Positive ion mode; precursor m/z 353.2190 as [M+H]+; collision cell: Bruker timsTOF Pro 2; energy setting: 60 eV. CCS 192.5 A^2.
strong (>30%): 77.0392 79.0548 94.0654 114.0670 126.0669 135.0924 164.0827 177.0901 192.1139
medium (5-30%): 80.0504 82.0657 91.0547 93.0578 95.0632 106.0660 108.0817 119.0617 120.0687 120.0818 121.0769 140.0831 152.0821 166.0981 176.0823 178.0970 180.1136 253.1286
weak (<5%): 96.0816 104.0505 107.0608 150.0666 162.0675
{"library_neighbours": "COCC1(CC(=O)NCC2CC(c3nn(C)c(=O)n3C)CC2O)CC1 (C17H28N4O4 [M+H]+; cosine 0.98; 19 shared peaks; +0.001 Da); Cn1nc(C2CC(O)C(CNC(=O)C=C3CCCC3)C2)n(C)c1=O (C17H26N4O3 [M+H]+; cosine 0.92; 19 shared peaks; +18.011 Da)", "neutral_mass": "352.2111", "formula": "C17H28N4O4", "fragments": "192.1139 C10H14N3O+, 164.0827 C8H10N3O+, 126.0669 C5H8N3O+, 79.0548 C6H7+, 77.0392 C6H5+", "smiles": "COC1(CC(=O)NCC2CC(c3nn(C)c(=O)n3C)CC2O)CCC1"}
